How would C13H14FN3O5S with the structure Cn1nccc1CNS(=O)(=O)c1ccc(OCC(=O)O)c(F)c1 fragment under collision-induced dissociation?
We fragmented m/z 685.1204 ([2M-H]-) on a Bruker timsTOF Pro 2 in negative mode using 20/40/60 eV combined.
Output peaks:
strong (>30%): 284.051
medium (5-30%): 294.055 322.050
weak (<5%): 111.025
Ion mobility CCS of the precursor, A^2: 232.5
